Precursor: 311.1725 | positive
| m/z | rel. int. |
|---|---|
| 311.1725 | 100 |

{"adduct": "[M+H]+", "formula": "C15H18N8", "precursor_ion": "C15H19N8+", "instrument": "Orbitrap ID-X", "collision_energy": "20% (normalized)"}
